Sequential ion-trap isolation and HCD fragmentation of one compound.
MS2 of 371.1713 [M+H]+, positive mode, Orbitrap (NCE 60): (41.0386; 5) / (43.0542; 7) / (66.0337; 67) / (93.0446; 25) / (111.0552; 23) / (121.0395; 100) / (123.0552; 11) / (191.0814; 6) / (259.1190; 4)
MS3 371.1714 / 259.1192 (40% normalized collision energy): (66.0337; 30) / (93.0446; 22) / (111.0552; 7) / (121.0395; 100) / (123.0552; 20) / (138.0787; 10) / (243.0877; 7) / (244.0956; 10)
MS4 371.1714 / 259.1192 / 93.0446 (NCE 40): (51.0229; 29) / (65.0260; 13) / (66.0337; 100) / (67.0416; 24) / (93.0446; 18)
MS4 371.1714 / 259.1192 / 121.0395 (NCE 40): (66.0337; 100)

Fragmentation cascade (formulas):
C19H23N4O4+, minus C6H8O2 gives C13H15N4O2+, minus C8H10N2O2 gives C5H5N2+
C19H23N4O4+, minus C6H8O2 gives C13H15N4O2+, minus C7H10N2O gives C6H5N2O+
formula: C19H22N4O4
smiles: COc1ccc(NC(C)=O)cc1NC(=O)c1ccnc(NC(=O)C(C)C)c1
